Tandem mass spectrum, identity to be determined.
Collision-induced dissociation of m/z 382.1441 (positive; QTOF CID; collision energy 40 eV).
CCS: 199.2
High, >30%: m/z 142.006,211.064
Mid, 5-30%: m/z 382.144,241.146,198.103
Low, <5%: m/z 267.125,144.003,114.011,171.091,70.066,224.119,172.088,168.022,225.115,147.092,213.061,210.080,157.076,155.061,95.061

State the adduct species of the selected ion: [M+H]+. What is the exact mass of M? 381.1356. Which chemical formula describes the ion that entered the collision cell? C20H21ClN5O+. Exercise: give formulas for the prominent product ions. 267.125 C15H15N4O+, 241.146 C14H17N4+, 211.064 C10H12ClN2O+, 198.103 C12H12N3+, 142.006 C6H5ClNO+. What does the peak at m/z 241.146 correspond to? C14H17N4+. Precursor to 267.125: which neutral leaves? C5H6ClN. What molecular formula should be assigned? C20H20ClN5O. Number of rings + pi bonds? 13. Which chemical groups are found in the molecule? amide; benzene ring; piperazine; pyrimidine; aryl chloride. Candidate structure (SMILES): Cn1cc(Cl)cc1C(=O)N1CCN(c2ccnc(-c3ccccc3)n2)CC1.
